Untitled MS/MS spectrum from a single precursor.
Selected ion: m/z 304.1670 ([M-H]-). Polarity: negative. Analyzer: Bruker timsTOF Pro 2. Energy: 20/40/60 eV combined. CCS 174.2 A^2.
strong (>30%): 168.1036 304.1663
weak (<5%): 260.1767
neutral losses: CO2 (carbon dioxide) to 260.1767
formula: C16H23N3O3
smiles: Cn1nccc1CCC(=O)N1C(C(=O)O)CC2CCCCC21
